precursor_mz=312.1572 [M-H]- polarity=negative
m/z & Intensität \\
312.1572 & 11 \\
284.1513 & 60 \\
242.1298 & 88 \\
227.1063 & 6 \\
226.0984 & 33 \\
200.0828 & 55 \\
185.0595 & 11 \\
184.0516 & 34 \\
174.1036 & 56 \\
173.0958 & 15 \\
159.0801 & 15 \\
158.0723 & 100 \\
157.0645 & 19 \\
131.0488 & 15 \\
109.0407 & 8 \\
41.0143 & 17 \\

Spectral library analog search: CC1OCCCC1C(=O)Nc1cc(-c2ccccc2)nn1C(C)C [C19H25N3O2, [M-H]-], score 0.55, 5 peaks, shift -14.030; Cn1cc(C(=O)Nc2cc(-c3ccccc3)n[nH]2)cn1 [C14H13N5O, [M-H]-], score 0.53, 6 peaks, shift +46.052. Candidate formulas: C15H19N7O (-2.0 ppm), C13H28ClNO5 (-3.6 ppm), C12H28FN3OS2 (-4.2 ppm), C17H28ClNS (+4.4 ppm), C9H24ClN7O3 (+5.0 ppm); 15 CHNOPSFCl formulas within 5 ppm. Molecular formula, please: C15H19N7O. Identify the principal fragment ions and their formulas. 242.1298 C14H16N3O-, 200.0828 C11H10N3O-, 184.0516 C10H6N3O-, 174.1036 C10H12N3-, 158.0723 C9H8N3-. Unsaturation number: 10. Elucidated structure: CC(C)c1nc2ccc(NC(=O)CCCn3cnnn3)cc2[nH]1. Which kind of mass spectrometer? Orbitrap ID-X, MSn scans merged into one pseudo-MS2. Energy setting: NCE 20/30/40/60 merged.
